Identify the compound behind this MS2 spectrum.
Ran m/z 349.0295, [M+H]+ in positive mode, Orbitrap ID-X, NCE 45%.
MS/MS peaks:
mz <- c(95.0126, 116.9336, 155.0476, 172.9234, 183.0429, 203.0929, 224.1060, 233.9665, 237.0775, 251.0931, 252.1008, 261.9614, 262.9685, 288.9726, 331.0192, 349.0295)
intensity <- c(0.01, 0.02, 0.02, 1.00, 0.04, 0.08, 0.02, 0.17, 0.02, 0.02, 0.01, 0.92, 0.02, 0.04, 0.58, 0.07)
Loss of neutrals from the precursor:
H2O (water) to 331.0192
Molecular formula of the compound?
C14H13BrN4O2
Structural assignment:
CC(C)c1nc2c(NC(=O)c3ccc(Br)o3)cccn2n1
Common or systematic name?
5-BROMO-N-[2-(PROPAN-2-YL)-[1,2,4]TRIAZOLO[1,5-A]PYRIDIN-8-YL]FURAN-2-CARBOXAMIDE
